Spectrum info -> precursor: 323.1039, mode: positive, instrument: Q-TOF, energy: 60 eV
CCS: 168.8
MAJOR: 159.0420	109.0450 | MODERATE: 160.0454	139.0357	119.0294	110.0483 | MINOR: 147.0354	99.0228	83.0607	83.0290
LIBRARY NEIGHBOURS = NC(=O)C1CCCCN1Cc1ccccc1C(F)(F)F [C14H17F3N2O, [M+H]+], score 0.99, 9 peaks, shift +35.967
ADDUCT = [M+H]+
FORMULA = C13H17F3N2O2S
PRECURSOR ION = C13H18F3N2O2S+
FRAGMENTS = 159.0420 C8H6F3+; 139.0357 C8H5F2+; 119.0294 C8H4F+; 109.0450 C7H6F+
RDBE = 5
GROUPS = tertiary amine; sulfonamide; benzene ring; pyrrolidine; trifluoromethyl
SMILES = CS(=O)(=O)NC1CCN(Cc2ccc(C(F)(F)F)cc2)C1
